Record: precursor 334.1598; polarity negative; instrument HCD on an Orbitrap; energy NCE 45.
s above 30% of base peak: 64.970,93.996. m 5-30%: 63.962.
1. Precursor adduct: [M-H]-
2. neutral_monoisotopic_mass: 335.1667
3. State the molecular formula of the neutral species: C17H25N3O2S
4. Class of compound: Organoheterocyclic compounds > Indoles and derivatives > Indoles
5. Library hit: naratriptan
6. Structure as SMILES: CNS(=O)(=O)CCc1ccc2[nH]cc(C3CCN(C)CC3)c2c1
